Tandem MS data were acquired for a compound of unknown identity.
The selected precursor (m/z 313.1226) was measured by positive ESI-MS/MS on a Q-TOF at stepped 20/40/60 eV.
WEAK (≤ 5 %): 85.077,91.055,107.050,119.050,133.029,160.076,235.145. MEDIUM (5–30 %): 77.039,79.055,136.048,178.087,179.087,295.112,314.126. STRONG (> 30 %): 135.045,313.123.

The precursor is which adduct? [M+H]+. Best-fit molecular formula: C14H20N2O4S. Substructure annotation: carboxylic acid, tertiary amine, sulfonamide, benzene ring, piperazine. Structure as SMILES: CS(=O)(=O)N1CCN(Cc2ccccc2C(=O)O)CC1C. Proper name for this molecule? 2-{[(3R)-4-methanesulfonyl-3-methylpiperazin-1-yl]methyl}benzoic acid.
